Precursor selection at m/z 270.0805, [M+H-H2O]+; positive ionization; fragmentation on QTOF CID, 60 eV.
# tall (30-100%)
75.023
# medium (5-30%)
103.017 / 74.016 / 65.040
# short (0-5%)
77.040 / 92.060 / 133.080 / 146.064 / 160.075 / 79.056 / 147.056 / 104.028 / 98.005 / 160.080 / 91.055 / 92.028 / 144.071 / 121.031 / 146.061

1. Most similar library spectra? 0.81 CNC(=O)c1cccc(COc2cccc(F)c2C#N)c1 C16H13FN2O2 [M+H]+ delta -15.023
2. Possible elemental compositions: C12H17NO5S (+3.6 ppm), C7H18ClN5O3S (+6.6 ppm), C13H10FN5O2 (+6.7 ppm), C9H21NO5S2 (-8.1 ppm), C7H15F2N5O3S (-9.0 ppm); 34 CHNOPSFCl formulas within 10 ppm
3. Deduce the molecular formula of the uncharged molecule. C12H17NO5S
4. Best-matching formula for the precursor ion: C12H16NO4S+
5. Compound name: ethyl 4-{[(2S)-1-hydroxypropan-2-yl]sulfamoyl}benzoate
6. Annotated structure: CCOC(=O)c1ccc(S(=O)(=O)NC(C)CO)cc1
